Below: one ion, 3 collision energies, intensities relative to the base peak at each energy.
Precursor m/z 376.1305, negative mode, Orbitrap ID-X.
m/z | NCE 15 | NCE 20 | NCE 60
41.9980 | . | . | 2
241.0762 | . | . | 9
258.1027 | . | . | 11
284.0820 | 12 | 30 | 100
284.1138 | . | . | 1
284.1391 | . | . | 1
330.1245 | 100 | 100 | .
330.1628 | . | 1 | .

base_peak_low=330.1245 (C20H16N3O2-); base_peak_high=284.0820 (C18H10N3O-)
Determine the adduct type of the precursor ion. [M+HCOO]-
Which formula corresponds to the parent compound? C20H17N3O2
Canonical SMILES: CCOC(=O)Nc1cccc(-c2nccc3c2[nH]c2ccccc23)c1
